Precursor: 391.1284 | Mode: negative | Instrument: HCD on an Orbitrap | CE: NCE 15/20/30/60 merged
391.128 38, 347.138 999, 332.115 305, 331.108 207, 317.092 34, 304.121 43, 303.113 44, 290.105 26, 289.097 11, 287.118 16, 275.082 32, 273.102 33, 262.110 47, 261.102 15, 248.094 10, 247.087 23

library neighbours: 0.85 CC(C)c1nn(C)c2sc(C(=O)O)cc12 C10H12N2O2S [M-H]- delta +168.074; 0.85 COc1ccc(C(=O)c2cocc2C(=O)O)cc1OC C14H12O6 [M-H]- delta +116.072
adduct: [M-H]-
candidate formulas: C15H31ClFO4PS (+0.9 ppm), C15H25FN4O3S2 (+1.2 ppm), C14H30ClO8P (-2.6 ppm), C20H22F2N2O2S (-3.4 ppm), C22H20N2O5 (-3.9 ppm); 76 CHNOPSFCl formulas within 5 ppm
formula: C22H20N2O5
precursor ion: C22H19N2O5-
fragments: 347.138 C21H19N2O3-; 332.115 C20H16N2O3-; 331.108 C20H15N2O3-; 317.092 C19H13N2O3-; 303.113 C19H15N2O2-
neutral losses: CO2 (carbon dioxide) to 347.138
class: Camptothecins
name: 7-Ethyl-10-hydroxycamptothecin
smiles: CCc1c2c(nc3ccc(O)cc13)-c1cc3c(c(=O)n1C2)COC(=O)C3(O)CC
